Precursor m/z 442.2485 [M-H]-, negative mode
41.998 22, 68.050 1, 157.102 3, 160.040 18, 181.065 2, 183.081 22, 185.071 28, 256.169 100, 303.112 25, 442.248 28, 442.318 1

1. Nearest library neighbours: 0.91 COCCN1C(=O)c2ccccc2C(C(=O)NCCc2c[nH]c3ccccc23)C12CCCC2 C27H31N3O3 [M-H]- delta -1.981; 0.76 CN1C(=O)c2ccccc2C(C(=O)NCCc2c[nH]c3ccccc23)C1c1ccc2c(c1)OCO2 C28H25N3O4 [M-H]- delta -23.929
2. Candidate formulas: C18H39FN3O6P (-0.6 ppm), C28H33N3O2 (-3.4 ppm), C19H35FN7O2P (-3.6 ppm); 40 CHNOPSFCl formulas within 5 ppm
3. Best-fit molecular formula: C28H33N3O2
4. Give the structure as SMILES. CCCCN1C(=O)c2ccccc2C(C(=O)NCCc2c[nH]c3ccccc23)C12CCCC2
5. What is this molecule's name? EiM08-30567
6. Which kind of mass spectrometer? Orbitrap ID-X
7. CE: stepped or merged NCE 20/30/60
